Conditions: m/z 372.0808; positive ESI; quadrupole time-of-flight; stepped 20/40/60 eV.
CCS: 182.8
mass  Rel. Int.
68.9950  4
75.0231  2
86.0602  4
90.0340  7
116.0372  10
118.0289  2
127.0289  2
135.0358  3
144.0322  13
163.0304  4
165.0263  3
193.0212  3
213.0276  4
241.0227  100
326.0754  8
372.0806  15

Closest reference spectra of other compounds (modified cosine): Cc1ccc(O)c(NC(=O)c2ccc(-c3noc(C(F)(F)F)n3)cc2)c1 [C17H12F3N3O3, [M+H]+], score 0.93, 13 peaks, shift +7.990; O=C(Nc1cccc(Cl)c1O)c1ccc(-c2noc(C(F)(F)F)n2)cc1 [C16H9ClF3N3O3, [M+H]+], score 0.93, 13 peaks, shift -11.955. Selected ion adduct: [M+H]+. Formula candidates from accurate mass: C14H18F4NO2PS (+0.9 ppm), C15H12F3N3O5 (+1.7 ppm), C17H13N3O7 (-4.9 ppm); 143 CHNOPSFCl formulas within 10 ppm. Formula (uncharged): C15H12F3N3O5. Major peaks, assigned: 326.0754 C14H11F3N3O3+, 241.0227 C10H4F3N2O2+, 213.0276 C9H4F3N2O+, 193.0212 C9H3F2N2O+, 116.0372 C7H4N2+, 90.0340 C6H4N+, 86.0602 C4H8NO+, 68.9950 CF3+. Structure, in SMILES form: O=C(O)C1CN(C(=O)c2ccc(-c3noc(C(F)(F)F)n3)cc2)CCO1.
